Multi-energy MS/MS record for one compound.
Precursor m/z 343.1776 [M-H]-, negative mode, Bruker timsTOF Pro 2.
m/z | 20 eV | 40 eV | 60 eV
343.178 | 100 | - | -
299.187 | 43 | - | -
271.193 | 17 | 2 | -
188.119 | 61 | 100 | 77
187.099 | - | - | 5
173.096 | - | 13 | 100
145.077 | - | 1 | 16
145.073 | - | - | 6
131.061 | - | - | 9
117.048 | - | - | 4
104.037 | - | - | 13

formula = C18H24N4O3
smiles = n1c(C)c2c(C(=O)NC3(C(=O)O)CCCC3)cc(C(C)C)nc2n1C
name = 1-[1,3-dimethyl-6-(propan-2-yl)-1H-pyrazolo[3,4-b]pyridine-4-amido]cyclopentane-1-carboxylic acid
